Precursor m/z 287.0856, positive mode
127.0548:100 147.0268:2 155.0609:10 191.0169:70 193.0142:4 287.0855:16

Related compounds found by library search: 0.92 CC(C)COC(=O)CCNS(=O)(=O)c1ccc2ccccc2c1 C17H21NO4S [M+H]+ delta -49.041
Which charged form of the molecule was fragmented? [M+H]+
Identify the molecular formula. C15H14N2O2S
Molecular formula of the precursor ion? C15H15N2O2S+
Can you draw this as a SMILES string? Cc1cc(C)n(S(=O)(=O)c2ccc3ccccc3c2)n1
Instrument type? Bruker timsTOF Pro 2
Which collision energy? 20 eV
CCS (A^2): 161.0
